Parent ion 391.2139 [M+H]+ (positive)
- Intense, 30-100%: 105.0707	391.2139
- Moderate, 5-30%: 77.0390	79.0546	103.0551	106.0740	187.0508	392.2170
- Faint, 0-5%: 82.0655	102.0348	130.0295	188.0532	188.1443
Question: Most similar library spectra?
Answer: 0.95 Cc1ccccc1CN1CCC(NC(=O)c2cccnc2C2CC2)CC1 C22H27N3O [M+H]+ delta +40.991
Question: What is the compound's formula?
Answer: C23H26N4O2
Question: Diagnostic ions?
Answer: 77.0390 = phenyl
Question: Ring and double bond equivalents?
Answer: 13
Question: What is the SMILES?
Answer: Cc1noc(-c2ccccc2C(=O)NC2CCN(Cc3ccccc3C)CC2)n1
Question: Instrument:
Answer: Bruker timsTOF Pro 2
Question: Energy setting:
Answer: stepped 20/40/60 eV
Question: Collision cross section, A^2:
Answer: 191.0
